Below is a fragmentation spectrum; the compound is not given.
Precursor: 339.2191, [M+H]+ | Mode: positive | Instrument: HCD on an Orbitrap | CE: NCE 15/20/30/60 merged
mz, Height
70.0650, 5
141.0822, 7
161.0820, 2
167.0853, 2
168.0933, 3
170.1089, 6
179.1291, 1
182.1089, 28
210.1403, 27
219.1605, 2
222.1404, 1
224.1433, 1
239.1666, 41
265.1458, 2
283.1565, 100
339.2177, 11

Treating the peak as [M+H]+ leaves a neutral of 339.2191 - 1.0073 = 338.2118 Da.
Even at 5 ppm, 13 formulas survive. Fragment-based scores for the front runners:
C17H27FN4O2 +0.1 ppm, 98%
C18H31N2O2P -1.5 ppm, 96%
C16H34O5S -2.6 ppm, 63%
C20H26N4O +3.4 ppm, 97%
The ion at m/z 141.0822 discriminates the candidates: C17H27FN4O2 gives C7H10FN2+, while C20H26N4O offers no subformula.
C17H27FN4O2 explains the most fragment signal, so it is taken as the formula (+0.1 ppm, 6 rings plus double bonds).
My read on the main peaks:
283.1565 C13H20FN4O2+, loss of butene (C4H8)
239.1666 C12H20FN4+, loss of a Boc group, as isobutene + CO2 (C5H8O2)
210.1403 C11H17FN3+, loss of C6H11NO2
182.1089 C9H13FN3+, loss of C8H15NO2
141.0822 C7H10FN2+, loss of C10H18N2O2
Fragments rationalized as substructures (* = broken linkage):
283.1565 *OC(=O)N1CC(CN(C)c2ncnc(C(C)C)c2F)C1
239.1666 *N1CC(CN(C)c2ncnc(C(C)C)c2F)C1
182.1089 *CN(C)c1ncnc(C(C)C)c1F
141.0822 *c1ncnc(C(C)C)c1F
Hence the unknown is CC(C)c1ncnc(N(C)CC2CN(C(=O)OC(C)(C)C)C2)c1F, corresponding to C17H27FN4O2.
